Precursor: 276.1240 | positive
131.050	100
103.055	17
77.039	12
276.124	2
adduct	[M+H]+
formula	C15H17NO4
precursor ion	C15H18NO4+
fragments	131.050 C9H7O+, 103.055 C8H7+, 77.039 C6H5+
diagnostic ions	77.039 = phenyl
smiles	O=C(O)CC1CN(Cc2coc3ccccc23)CCO1
instrument	Bruker timsTOF Pro 2
collision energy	stepped 20/40/60 eV
